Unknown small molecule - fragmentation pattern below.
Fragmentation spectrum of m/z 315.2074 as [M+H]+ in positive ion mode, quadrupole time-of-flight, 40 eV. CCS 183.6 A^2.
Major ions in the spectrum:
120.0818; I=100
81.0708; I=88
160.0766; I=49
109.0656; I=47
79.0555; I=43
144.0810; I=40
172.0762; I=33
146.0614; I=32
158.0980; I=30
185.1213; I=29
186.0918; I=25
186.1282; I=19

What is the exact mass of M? 314.1994
State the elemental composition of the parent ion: C19H27N2O2+
Give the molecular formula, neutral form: C19H26N2O2
Index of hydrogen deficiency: 8
Best-matching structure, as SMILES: Cc1ccc(CN2CCOCC2)cc1NC(=O)C1CC2(CC2)C1
So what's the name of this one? N-{2-methyl-5-[(morpholin-4-yl)methyl]phenyl}spiro[2.3]hexane-5-carboxamide
